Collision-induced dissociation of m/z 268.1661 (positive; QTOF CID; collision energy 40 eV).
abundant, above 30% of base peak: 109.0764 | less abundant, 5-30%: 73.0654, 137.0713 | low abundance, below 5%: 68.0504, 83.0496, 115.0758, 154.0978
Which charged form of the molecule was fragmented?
[M+H]+
Anyone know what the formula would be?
C13H21N3O3
Functional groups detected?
ester; amide; methoxy; pyrazole
SMILES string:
COC(=O)CC(C)(C)NC(=O)Cc1c(C)n[nH]c1C
